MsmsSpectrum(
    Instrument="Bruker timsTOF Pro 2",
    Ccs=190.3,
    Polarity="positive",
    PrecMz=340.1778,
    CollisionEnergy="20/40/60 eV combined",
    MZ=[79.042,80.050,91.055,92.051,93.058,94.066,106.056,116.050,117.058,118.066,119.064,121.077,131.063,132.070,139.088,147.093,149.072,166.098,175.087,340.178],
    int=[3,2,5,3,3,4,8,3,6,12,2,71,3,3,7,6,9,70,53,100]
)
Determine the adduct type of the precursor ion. [M+H]+
Q: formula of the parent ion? C18H22N5O2+
Identify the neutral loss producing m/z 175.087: C8H11N3O
What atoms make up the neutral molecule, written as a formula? C18H21N5O2
rdbe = 11
Groups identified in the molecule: amide; lactam; aniline nitrogen; pyridine
Which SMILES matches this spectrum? CN(C)c1ccnc(C(=O)NC2CC(=O)N(C)C2c2cccnc2)c1
